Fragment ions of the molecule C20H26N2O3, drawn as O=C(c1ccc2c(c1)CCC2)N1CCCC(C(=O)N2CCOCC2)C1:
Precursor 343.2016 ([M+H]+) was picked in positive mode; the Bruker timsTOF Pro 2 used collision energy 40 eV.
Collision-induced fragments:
# Mass|Height|Ion
115.054|5.0|C9H7+
117.070|12.5|C9H9+
145.065|100.0|C10H9O+
CCS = 186.5
